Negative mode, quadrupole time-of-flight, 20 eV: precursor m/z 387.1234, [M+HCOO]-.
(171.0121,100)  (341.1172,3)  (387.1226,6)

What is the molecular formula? C15H22N2O5S
Main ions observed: 341.1172 C15H21N2O5S-; 171.0121 C7H7O3S-
Anyone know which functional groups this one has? sulfone, alcohol, urea, benzene ring, piperidine
Which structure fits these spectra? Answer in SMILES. CS(=O)(=O)c1ccc(OCCNC(=O)N2CCCC(O)C2)cc1
